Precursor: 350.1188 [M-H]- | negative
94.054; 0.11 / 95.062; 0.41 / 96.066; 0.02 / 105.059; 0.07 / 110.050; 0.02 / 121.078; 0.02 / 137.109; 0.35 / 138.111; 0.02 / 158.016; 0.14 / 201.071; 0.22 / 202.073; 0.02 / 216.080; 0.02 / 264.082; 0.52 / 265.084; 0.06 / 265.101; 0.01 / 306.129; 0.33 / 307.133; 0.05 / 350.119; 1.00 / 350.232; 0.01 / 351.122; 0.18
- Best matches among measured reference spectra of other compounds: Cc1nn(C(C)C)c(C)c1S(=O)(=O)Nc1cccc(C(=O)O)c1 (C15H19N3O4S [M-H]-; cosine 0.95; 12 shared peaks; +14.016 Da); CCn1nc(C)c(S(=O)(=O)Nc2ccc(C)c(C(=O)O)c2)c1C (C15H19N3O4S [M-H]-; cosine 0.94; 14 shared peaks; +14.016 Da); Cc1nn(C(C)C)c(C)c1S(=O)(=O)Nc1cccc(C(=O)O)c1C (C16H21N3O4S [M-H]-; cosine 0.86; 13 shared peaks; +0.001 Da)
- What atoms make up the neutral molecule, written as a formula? C16H21N3O4S
- Functional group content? carboxylic acid, aniline nitrogen, sulfonamide, benzene ring, pyrazole
- Best-matching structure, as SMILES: Cc1ccc(NS(=O)(=O)c2c(C)nn(C(C)C)c2C)cc1C(=O)O
- Instrument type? Bruker timsTOF Pro 2
- Which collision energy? 20/40/60 eV combined
- CCS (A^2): 177.9
